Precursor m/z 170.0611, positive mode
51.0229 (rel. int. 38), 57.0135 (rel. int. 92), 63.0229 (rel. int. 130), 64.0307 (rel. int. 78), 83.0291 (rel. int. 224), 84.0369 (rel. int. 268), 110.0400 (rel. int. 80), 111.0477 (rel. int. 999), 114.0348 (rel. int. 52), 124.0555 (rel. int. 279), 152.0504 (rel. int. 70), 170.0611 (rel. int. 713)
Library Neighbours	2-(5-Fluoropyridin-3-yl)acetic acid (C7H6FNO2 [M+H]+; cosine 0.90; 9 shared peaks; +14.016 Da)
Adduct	[M+H]+
Formula	C8H8FNO2
Precursor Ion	C8H9FNO2+
Smiles	c1ncc(CCC(=O)O)cc1F
Instrument	Orbitrap ID-X, MSn scans merged into one pseudo-MS2
Collision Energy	NCE 20/40/45/60 merged
